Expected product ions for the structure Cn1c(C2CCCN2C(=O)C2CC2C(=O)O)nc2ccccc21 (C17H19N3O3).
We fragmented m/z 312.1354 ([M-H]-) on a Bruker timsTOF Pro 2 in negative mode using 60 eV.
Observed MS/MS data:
m=83.051 h=20
m=102.035 h=41
m=117.045 h=100
m=129.045 h=10
m=130.053 h=21
m=131.061 h=45
m=142.041 h=37
m=143.062 h=16
m=155.061 h=15
m=156.070 h=10
m=157.077 h=10
m=184.089 h=14
Collision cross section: 178.5
